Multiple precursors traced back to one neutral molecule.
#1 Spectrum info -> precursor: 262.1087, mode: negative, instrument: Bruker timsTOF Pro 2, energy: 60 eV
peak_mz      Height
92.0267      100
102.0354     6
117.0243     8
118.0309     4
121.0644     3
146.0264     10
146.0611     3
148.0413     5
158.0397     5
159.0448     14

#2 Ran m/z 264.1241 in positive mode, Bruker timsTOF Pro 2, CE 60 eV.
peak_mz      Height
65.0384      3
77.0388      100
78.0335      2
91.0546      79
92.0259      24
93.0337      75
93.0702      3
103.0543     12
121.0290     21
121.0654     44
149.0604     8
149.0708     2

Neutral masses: 263.1160 from 262.1087 as [M-H]-; 263.1168 from 264.1241 as [M+H]+.
Q: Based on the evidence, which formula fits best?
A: C14H17NO4
Q: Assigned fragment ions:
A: from the [M-H]- precursor, 159.0448 C10H7O2-; 146.0264 C8H4NO2-; 117.0243 C7H3NO-; 102.0354 C7H4N-; 92.0267 C6H4O-
Q: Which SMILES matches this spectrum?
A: CCOc1cccc(C(=O)N2CCC(C(=O)O)C2)c1
